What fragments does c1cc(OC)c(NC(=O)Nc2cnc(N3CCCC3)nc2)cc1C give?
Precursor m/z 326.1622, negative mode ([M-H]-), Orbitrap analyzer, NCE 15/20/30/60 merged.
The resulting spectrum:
{108.0436, 0.09} C4H4N4-
{121.0527, 1.00}
{134.0592, 0.10} C6H6N4-
{136.0763, 0.70} C8H10NO-
{163.0984, 0.83} C8H11N4-
{326.1629, 0.23}
